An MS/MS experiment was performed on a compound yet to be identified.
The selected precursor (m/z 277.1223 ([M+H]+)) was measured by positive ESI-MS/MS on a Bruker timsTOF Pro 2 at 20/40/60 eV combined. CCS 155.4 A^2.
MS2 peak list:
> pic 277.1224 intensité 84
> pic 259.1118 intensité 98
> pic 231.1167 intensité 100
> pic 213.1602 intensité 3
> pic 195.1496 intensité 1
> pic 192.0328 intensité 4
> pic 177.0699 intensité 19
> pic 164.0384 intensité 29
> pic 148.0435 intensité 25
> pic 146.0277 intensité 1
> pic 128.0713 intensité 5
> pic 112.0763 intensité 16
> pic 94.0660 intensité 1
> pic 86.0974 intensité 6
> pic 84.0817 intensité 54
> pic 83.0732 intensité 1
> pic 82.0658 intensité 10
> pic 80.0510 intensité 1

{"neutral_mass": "276.1144", "precursor_ion": "C11H21N2O4S+", "fragments": "259.1118 C11H19N2O3S+; 231.1167 C10H19N2O2S+; 177.0699 C6H13N2O2S+; 164.0384 C5H10NO3S+; 148.0435 C5H10NO2S+; 112.0763 C6H10NO+; 84.0817 C5H10N+; 82.0658 C5H8N+", "neutral_losses": "H2O (water) to 259.1118; CH2O2 (formic acid (or H2O + CO)) to 231.1167", "formula": "C11H20N2O4S", "groups": "carboxylic acid, sulfonamide, piperidine", "smiles": "O=C(O)C1CCN(S(=O)(=O)N2CCCCC2)CC1"}
